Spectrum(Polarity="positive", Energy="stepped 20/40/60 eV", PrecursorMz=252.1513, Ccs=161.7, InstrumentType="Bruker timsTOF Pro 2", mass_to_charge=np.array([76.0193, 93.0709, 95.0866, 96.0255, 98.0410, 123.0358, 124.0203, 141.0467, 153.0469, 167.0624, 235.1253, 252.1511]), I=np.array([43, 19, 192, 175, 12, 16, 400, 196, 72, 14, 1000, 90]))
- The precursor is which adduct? [M+H]+
- m/z 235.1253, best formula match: C13H16FN2O+
- Predicted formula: C13H18FN3O
- Index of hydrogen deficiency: 6
- Functional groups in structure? amide; primary amine; pyridine; aryl fluoride
- In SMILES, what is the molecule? C1CCC(C(CN)NC(=O)c2ccncc2F)C1
